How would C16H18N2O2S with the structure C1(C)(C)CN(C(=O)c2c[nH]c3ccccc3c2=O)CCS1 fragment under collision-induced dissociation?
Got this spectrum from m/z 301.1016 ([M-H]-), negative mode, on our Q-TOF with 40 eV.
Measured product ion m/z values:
intense [over 30%]: 144.045 213.067 241.098
moderate [5 to 30%]: 143.038
faint [up to 5%]: 130.069 170.061 301.103
